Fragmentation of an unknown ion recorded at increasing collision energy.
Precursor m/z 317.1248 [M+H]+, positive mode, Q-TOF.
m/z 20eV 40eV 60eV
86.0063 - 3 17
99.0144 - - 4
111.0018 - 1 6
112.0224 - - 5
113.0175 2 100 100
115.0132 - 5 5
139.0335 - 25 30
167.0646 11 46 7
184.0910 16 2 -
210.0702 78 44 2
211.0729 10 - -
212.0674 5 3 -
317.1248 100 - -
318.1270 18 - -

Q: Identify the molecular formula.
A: C13H18F2N4OS
Q: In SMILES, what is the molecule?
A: O=C(NC1CCN(c2nccs2)CC1)NC1CC(F)(F)C1
